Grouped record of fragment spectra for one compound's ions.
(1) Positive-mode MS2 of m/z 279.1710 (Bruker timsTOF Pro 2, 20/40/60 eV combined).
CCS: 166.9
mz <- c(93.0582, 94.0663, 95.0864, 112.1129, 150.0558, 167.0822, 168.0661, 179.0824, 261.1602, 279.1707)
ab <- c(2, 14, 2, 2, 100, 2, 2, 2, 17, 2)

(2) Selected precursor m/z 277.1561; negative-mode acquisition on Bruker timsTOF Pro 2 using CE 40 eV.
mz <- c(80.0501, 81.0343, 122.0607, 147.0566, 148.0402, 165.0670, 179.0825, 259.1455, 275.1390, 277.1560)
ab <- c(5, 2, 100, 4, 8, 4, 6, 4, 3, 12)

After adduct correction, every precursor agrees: 278.1637 from 279.1710 as [M+H]+; 278.1634 from 277.1561 as [M-H]-.
Formula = C15H22N2O3
Fragments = from the [M+H]+ precursor, 261.1602 C15H21N2O2+; 150.0558 C8H8NO2+; 94.0663 C6H8N+
Smiles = C1CCCC1C(O)CNC(=O)c1c(C)cc(C)[nH]c1=O
